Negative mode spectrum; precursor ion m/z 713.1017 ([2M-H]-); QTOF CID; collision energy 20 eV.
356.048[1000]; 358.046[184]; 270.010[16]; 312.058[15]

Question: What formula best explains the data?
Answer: C14H16ClN3O4S
